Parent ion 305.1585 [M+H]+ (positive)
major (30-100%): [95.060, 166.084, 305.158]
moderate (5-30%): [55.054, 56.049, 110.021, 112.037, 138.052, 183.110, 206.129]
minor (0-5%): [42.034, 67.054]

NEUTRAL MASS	304.1511
CANDIDATE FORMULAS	C13H19F3N4O (+0.4 ppm), C11H24N6S2 (+2.8 ppm), C14H24O7 (-3.2 ppm), C10H21ClN8O (-4.8 ppm); 11 CHNOPSFCl formulas within 5 ppm
FORMULA	C13H19F3N4O
FRAGMENTS	206.129 C11H16N3O+; 183.110 C7H14F3N2+; 166.084 C7H11F3N+; 138.052 C5H7F3N+; 112.037 C3H5F3N+; 110.021 C3H3F3N+; 95.060 C5H7N2+; 55.054 C4H7+
SMILES	Cn1cc(CC(=O)NC2CCN(CC(F)(F)F)CC2)cn1
INSTRUMENT	Orbitrap ID-X, MSn scans merged into one pseudo-MS2
COLLISION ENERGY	merged NCE 20/30/40/60
